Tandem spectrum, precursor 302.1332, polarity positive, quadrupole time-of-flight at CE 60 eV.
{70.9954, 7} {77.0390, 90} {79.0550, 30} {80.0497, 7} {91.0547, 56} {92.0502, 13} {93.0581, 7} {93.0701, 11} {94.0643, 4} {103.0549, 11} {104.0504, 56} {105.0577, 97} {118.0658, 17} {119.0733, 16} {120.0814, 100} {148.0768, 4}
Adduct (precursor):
[M+H]+
Which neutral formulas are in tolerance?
C21H16FN (-2.5 ppm), C16H19N3OS (+3.5 ppm), C13H15N7O2 (-9.3 ppm); 31 CHNOPSFCl formulas within 10 ppm
Formula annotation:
C16H19N3OS
Molecular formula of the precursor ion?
C16H20N3OS+
Peak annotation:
120.0814 C8H10N+; 105.0577 C7H7N+; 104.0504 C7H6N+; 91.0547 C7H7+; 77.0390 C6H5+
Interpret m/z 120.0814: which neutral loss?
C8H10N2OS
Unsaturation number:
9
Can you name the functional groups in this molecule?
amide; aniline nitrogen; benzene ring; thiazole
Resolved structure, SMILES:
C(NC(=O)c1cccc(N(C)C)c1)c1csc(C2CC2)n1
